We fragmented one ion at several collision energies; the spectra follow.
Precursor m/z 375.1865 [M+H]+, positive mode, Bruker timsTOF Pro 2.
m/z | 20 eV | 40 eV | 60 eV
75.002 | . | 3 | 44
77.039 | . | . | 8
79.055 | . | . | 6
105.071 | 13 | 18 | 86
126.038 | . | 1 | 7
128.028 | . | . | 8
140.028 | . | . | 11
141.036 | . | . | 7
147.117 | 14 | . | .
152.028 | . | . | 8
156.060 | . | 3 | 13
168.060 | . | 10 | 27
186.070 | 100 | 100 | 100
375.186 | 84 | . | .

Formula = C19H26N4O2S
Name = 1-{[2-(2-methylpropyl)phenyl]methyl}-3-[5-(oxan-4-yl)-1,3,4-thiadiazol-2-yl]urea
Smiles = CC(C)Cc1ccccc1CNC(=O)Nc1nnc(C2CCOCC2)s1
